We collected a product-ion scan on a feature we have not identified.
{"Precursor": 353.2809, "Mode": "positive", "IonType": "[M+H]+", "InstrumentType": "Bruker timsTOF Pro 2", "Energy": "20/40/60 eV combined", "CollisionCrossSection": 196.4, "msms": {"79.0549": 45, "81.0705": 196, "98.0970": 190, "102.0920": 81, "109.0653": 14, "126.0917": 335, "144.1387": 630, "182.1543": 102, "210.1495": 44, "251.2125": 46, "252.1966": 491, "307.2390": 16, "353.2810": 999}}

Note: [M+H]+ assumed; M = 353.2809 - 1.0073 = 352.2736 Da.
A 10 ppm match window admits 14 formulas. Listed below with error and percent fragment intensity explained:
C20H36N2O3 +2.9 ppm, 89%
C14H37N6O2P +5.9 ppm, 68%
C13H33FN8O2 +7.3 ppm, 66%
Top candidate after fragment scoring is C20H36N2O3 at +2.9 ppm with RDBE 4.
Assigned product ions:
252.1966 C15H26NO2+, loss of C5H11NO
182.1543 C11H20NO+, loss of C9H17NO2
144.1387 C8H18NO+, loss of C12H19NO2
126.0917 C7H12NO+, loss of C13H25NO2
102.0920 C5H12NO+, loss of C15H25NO2
98.0970 C6H12N+, loss of C14H25NO3
81.0705 C6H9+, loss of C14H28N2O3
Which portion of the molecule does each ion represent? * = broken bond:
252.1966 *C1CCC(C(=O)N2CCCC(COCC)C2)CC1
182.1543 *C1CCC(NC(=O)C(C)(C)C)CC1
144.1387 *N1CCCC(COCC)C1
102.0920 *NC(=O)C(C)(C)C
With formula C20H36N2O3, the structure that explains the spectrum is CC(C)(C)C(=O)NC1CCC(C(=O)N2CCCC(COCC)C2)CC1.
